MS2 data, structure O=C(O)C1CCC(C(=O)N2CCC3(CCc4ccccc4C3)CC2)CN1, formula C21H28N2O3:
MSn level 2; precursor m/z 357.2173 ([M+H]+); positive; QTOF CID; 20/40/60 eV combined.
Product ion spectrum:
tall (> 30 %):
357.218 [C21H29N2O3+] / 202.159 [C14H20N+]
medium (5–30 %):
311.212 [C20H27N2O+] / 98.060 [C5H8NO+] / 128.070 [C6H10NO2+] / 82.066 [C5H8N+] / 228.139 [C15H18NO+]
short (≤ 5 %):
129.070 [C10H9+] / 256.170 [C17H22NO+] / 200.144 [C14H18N+] / 110.061 [C6H8NO+] / 214.159 [C15H20N+] / 143.086 [C11H11+] / 117.070 [C9H9+]
Ion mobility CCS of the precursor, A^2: 194.5
